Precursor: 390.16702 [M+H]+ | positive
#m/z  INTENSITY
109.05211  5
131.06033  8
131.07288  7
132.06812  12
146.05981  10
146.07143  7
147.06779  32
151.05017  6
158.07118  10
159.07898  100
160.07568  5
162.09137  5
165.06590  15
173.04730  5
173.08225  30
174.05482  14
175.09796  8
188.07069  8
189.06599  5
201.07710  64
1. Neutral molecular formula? C20H19N7O2
2. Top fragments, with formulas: 201.07710 C10H9N4O+; 175.09796 C9H11N4+; 173.08225 C9H9N4+; 159.07898 C9H9N3+; 158.07118 C9H8N3+
3. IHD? 15
4. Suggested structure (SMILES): COc1ccc(-n2nnc(C(=O)NCc3ccnc(-n4ccnc4)c3)c2C)cc1
5. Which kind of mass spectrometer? Orbitrap ID-X
6. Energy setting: 60% (normalized)
